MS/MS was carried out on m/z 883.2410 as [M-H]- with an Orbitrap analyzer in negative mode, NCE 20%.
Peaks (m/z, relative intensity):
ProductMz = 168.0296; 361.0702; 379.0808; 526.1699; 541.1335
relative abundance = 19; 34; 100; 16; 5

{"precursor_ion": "C41H43N2O20-", "formula": "C41H44N2O20", "smiles": "COc1cccc2c1C(=O)c1c(O)c3c(c(O)c1C2=O)CC(O)(C(C)=O)CC3OC1CC(NC(=O)OCc2ccc(OC3OC(CO)C(O)C(O)C3O)c([N+](=O)[O-])c2)C(O)C(C)O1", "name": "Daun02"}
